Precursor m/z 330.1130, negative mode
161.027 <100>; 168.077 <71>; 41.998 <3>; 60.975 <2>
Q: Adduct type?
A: [M-H]-
Q: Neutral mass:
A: 331.1202
Q: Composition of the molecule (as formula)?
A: C13H21N3O5S
Q: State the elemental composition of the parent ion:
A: C13H20N3O5S-
Q: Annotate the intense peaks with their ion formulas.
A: 168.077 C7H10N3O2-; 161.027 C6H9O3S-
Q: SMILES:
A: CC(C)(C)S(=O)(=O)CC(=O)N1CCCC(c2n[nH]c(=O)o2)C1
Q: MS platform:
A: Orbitrap ID-X
Q: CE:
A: NCE 30%
